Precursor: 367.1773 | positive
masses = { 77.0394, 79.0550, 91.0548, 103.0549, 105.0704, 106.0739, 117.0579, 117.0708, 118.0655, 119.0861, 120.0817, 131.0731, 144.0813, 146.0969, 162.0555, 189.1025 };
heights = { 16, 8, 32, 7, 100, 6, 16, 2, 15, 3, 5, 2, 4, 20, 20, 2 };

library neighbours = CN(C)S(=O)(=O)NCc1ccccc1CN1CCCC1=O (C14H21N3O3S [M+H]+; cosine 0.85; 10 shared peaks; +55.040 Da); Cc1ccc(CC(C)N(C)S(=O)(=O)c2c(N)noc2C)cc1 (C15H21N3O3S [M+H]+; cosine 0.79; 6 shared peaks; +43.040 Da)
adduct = [M+H]+
formula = C20H22N4O3
fragments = 162.0555 C9H8NO2+; 146.0969 C10H12N+; 105.0704 C8H9+; 91.0548 C7H7+; 77.0394 C6H5+
smiles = O=C(NCCN1Cc2ccccc2C1)NCCn1c(=O)oc2ccccc21
instrument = Bruker timsTOF Pro 2
collision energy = 60 eV
ccs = 184.7
